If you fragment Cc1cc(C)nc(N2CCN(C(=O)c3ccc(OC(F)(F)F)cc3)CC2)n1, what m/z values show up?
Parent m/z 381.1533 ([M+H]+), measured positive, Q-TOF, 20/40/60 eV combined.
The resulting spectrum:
- dominant, > 30 %: 189.0177 [C8H4F3O2+] 381.1556 [C18H20F3N4O2+]
- intermediate, 5–30 %: 95.0304 161.0220 [C7H4F3O+]
- minor, ≤ 5 %: 150.1036 191.1303 232.0590 [C10H9F3NO2+]
CCS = 185.9
